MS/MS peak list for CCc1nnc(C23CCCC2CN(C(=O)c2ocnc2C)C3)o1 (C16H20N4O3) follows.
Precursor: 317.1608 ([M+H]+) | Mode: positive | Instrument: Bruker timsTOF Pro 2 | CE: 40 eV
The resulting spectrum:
ProductMz,Height
110.024,1000
178.103,492
82.029,482
93.070,352
234.124,301
191.118,294
97.040,291
206.129,260
177.103,174
99.056,167
163.087,166
114.067,138
CCS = 171.4
